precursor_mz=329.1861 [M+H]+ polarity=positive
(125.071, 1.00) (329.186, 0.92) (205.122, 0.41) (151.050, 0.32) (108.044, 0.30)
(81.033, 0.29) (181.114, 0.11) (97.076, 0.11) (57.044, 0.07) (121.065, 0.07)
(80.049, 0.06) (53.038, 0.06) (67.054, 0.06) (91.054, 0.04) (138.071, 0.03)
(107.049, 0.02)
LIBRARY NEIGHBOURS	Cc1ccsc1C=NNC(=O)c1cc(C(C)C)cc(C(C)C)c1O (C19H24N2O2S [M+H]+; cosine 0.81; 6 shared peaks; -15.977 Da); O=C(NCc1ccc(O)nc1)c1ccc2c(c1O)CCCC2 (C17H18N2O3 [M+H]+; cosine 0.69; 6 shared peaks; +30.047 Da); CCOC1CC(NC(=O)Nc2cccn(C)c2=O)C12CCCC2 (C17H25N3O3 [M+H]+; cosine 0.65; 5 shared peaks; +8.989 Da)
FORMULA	C19H24N2O3
DIAGNOSTIC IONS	91.054 = benzyl/tropylium
RDBE	9
SMILES	c1coc(C(C)=NNC(=O)c2cc(C(C)C)cc(C(C)C)c2O)c1
INSTRUMENT	Orbitrap ID-X
COLLISION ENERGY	NCE 20/30/60 merged
